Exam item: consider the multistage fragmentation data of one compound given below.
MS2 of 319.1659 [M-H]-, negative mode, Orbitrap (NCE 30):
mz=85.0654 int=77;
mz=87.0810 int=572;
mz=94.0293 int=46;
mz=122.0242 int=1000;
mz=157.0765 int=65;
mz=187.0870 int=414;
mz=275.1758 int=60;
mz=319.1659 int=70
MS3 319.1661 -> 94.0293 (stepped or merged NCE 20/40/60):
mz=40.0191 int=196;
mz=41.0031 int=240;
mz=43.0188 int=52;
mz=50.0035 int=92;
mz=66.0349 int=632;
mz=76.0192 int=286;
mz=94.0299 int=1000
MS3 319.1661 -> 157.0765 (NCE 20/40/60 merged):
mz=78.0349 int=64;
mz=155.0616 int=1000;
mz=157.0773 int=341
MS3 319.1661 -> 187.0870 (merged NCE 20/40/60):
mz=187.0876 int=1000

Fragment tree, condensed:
C17H23N2O4- -(C12H19NO3)-> C5H4NO-
C17H23N2O4- -(C7H14O4)-> C10H9N2-
C17H23N2O4- -(C6H12O3)-> C11H11N2O-
FORMULA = C17H24N2O4
SMILES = CC(C)CCOC1CCN(C(=O)c2ccc(C(=O)O)cn2)CC1
